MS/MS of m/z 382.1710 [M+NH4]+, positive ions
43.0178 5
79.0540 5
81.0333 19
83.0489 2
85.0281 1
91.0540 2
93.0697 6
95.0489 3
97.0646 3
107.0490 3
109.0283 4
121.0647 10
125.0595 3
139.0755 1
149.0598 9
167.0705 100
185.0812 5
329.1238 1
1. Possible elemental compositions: C15H24O10 (+0.6 ppm), C17H18F6N2 (-0.7 ppm), C12H24F3N2O5P (-0.9 ppm), C11H27Cl2FN6S (-2.0 ppm), C14H27F3O3S2 (+5.0 ppm); 47 CHNOPSFCl formulas within 5 ppm
2. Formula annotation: C15H24O10
3. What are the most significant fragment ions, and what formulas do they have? 185.0812 C9H13O4+, 167.0705 C9H11O3+, 149.0598 C9H9O2+, 121.0647 C8H9O+, 93.0697 C7H9+, 81.0333 C5H5O+, 79.0540 C6H7+, 43.0178 C2H3O+
4. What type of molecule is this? Lipids and lipid-like molecules > Prenol lipids > Terpene glycosides
5. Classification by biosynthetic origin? Terpenoids > Monoterpenoids
6. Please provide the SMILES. CC1(O)CC(O)C2(O)C=COC(OC3OC(CO)C(O)C(O)C3O)C12
7. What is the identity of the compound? Harpagide
8. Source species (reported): Scrophularia ningpoensis, Harpagophytum procumbens, Ajuga reptans, Ajuga decumbens and others
9. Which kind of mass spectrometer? Orbitrap ID-X
10. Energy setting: merged NCE 15/20/60
